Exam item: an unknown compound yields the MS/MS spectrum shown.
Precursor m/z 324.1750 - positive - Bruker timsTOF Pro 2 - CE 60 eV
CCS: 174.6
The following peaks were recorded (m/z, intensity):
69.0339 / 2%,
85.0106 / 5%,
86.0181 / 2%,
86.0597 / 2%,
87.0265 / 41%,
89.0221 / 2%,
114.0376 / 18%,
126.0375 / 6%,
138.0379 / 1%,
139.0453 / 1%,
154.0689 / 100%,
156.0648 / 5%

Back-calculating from [M+H]+, 324.1750 - 1.0073 yields a neutral mass of 323.1677 Da.
Mass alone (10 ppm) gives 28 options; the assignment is C16H25N3O2S, error +3.0 ppm, RDBE 6.
Major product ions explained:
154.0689 C8H12NS+, loss of C8H14N2O2
114.0376 C5H8NS+, loss of C11H18N2O2
Substructure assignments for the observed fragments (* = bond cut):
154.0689 *C(C)(C)c1nc(C)c(C)s1
114.0376 *c1nc(C)c(C)s1
So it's Cc1nc(C(C)(C)NC(=O)CCCNC(=O)C2CC2)sc1C, which fits C16H25N3O2S.
